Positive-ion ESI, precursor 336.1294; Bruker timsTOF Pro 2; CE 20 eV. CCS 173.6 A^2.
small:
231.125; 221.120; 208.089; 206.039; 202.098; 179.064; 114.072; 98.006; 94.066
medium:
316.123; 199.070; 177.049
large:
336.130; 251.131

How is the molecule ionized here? [M+H]+
MONOISOTOPIC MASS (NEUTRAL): 335.1216
Formula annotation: C15H18FN5OS
Tentative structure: CN(CC1CC(F)CN1Cc1nccs1)C(=O)c1cncnc1
